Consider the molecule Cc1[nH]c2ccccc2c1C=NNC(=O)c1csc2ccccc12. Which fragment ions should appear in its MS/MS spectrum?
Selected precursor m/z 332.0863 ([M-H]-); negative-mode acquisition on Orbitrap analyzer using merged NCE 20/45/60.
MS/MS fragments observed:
41.9980 25 CNO-
130.0655 8 C9H8N-
154.0529 13 C10H6N2-
155.0607 88 C10H7N2-
157.0763 11 C10H9N2-
176.0165 3 C9H6NOS-
332.0853 100 C19H14N3OS-
